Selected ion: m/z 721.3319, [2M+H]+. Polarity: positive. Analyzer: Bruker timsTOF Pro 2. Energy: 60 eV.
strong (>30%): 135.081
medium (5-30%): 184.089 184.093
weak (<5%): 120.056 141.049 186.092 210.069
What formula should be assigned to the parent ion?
C36H49N8O4S2+
Molecular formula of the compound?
C18H24N4O2S
RDB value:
9
What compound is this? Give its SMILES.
COc1ccc(CNC(=O)N2CCN(c3nc(C)cs3)CC2)cc1C
